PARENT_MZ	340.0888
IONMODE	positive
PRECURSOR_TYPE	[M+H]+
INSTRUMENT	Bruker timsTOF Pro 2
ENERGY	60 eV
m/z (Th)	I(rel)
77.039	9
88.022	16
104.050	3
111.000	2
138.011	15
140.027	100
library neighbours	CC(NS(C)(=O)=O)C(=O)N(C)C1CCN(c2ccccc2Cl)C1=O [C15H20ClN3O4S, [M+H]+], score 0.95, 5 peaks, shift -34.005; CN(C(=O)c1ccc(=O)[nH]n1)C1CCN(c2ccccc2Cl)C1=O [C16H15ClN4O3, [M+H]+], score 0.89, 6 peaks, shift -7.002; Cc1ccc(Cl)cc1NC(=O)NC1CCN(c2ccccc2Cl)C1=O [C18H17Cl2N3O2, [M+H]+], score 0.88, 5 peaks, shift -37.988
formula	C15H18ClN3O2S
fragments	140.027 C7H7ClN+; 138.011 C7H5ClN+; 88.022 C3H6NS+; 77.039 C6H5+
rdbe	8
smiles	CN(C(=O)C1CSCN1)C1CCN(c2ccccc2Cl)C1=O
